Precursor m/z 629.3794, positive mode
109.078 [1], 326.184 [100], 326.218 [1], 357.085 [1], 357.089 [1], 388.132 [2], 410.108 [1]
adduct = [2M+Na]+
formula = C17H25N3O2
groups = aniline nitrogen; urea; benzene ring; piperazine; morpholine
smiles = Cc1cccc(C)c1N1CCN(C(=O)N2CCOCC2)CC1
instrument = Bruker timsTOF Pro 2
collision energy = 40 eV
ccs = 265.9
